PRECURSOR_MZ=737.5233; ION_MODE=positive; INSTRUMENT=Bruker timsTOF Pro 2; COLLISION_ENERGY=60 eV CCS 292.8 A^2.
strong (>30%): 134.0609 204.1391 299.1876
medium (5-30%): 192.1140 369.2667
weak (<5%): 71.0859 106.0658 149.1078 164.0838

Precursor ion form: [2M+H]+
Composition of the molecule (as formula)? C22H32N4O
Give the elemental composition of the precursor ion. C44H65N8O2+
Give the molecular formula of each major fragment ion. 369.2667 C22H33N4O+, 299.1876 C17H23N4O+, 204.1391 C13H18NO+, 192.1140 C10H14N3O+, 164.0838 C8H10N3O+, 149.1078 C9H13N2+, 134.0609 C8H8NO+
Enter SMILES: Cc1c(NC(C)C(C)C)cccc1C(=O)N1CCC(c2cnn(C)c2)CC1
